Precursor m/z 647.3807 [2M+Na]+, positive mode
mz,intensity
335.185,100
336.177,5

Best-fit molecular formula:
C18H24N4O
State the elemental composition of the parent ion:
C36H48N8NaO2+
MS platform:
Bruker timsTOF Pro 2
CE:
20 eV
Collision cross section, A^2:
263.6
